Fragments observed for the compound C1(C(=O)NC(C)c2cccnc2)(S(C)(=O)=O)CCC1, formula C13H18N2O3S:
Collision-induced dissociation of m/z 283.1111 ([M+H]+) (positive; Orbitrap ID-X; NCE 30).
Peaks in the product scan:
106.0648/100 = C7H8N+,283.1113/15 = C13H19N2O3S+,121.0757/8 = C7H9N2+,161.0833/6 = C10H11NO+,71.0488/4,178.0531/4 = C6H12NO3S+,203.1178/3 = C12H15N2O+
